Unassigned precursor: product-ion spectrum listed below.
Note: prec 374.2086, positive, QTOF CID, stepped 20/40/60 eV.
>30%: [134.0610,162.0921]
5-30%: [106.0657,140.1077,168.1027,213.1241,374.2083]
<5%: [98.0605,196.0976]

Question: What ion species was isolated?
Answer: [M+H]+
Question: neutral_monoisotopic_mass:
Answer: 373.2002
Question: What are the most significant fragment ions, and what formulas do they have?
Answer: 168.1027 C9H14NO2+; 162.0921 C10H12NO+; 134.0610 C8H8NO+
Question: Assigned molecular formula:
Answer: C20H27N3O4
Question: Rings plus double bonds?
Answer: 9
Question: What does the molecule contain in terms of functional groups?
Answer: amide; pyridine; pyrrolidine
Question: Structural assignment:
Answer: O=C(NC1CCCOC1c1ccncc1)C1CCC(C(=O)N2CCCC2)O1
